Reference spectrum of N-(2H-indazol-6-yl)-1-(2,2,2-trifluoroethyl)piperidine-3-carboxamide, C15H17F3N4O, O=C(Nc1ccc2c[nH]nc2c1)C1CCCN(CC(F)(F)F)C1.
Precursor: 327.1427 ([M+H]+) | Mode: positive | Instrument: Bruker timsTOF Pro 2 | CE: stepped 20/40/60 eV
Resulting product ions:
110.021,15
126.053,14
134.072,42
138.053,18
146.072,6
166.084,100
194.079,17
327.143,61
Ion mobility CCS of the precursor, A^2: 176.7
